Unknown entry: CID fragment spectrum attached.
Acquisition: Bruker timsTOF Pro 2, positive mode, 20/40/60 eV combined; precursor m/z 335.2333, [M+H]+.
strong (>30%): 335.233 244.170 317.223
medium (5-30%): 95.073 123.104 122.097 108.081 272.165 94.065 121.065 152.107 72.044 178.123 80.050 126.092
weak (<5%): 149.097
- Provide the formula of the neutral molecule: C19H30N2O3
- SMILES: CN(C)C(=O)CC1(O)CCCN(CCOc2cccc(CC)c2)C1
